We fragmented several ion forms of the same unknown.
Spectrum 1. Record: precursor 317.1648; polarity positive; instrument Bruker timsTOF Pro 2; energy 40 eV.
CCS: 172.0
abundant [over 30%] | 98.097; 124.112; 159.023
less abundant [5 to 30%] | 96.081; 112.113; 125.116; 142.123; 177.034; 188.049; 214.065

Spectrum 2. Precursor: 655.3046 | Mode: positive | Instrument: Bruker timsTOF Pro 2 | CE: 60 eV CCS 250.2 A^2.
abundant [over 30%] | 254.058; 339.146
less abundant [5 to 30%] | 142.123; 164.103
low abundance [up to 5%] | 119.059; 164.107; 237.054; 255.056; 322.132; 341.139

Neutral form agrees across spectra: 316.1575 from 317.1648 as [M+H]+, 316.1577 from 655.3046 as [2M+Na]+.
FORMULA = C13H24N4O3S
FRAGMENTS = from the [M+H]+ precursor, 188.049 C6H10N3O2S+, 159.023 C5H7N2O2S+, 142.123 C8H16NO+, 124.112 C8H14N+, 98.097 C6H12N+
SMILES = Cc1nc(S(=O)(=O)NCC(O)CN2CCCCC2)cn1C
